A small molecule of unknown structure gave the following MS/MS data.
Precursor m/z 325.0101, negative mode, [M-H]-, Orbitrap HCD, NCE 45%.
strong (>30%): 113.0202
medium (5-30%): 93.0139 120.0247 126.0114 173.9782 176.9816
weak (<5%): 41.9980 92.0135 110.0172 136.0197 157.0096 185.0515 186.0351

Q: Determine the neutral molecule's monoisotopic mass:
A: 326.0173
Q: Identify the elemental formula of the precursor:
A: C13H7F2N2O4S-
Q: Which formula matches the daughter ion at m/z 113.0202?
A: C6H3F2-
Q: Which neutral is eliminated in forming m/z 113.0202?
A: C7H4N2O4S
Q: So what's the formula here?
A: C13H8F2N2O4S
Q: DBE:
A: 10
Q: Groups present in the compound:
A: sulfonamide; benzene ring; furan; aryl fluoride
Q: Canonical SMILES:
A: O=S(=O)(Nc1cc(-c2ccoc2)no1)c1ccc(F)cc1F
Q: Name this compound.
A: 2,4-DIFLUORO-N-[3-(FURAN-3-YL)-1,2-OXAZOL-5-YL]BENZENE-1-SULFONAMIDE
